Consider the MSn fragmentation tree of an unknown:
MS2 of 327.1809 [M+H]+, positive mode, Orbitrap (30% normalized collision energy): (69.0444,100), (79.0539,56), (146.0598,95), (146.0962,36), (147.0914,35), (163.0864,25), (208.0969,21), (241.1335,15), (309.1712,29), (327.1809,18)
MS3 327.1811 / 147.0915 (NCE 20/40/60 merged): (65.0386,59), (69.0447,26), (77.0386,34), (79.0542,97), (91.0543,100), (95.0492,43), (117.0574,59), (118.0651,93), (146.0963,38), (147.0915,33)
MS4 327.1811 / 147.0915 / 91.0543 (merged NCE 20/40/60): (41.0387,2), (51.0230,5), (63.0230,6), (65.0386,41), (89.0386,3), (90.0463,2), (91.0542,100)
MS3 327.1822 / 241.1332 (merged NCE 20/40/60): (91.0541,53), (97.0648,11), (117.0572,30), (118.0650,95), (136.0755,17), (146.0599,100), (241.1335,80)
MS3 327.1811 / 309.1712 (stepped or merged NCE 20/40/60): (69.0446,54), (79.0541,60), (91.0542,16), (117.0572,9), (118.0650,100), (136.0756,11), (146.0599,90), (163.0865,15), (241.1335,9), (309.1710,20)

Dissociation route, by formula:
C18H23N4O2+, minus C9H12N2O2 gives C9H11N2+, minus C2H4N2 gives C7H7+
C18H23N4O2+, minus C3H6N2O gives C15H17N2O+
C18H23N4O2+, minus H2O gives C18H21N4O+
FORMULA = C18H22N4O2
SMILES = O=C(NC1CC(Cn2cccn2)CC1O)c1ccnc2c1CCC2
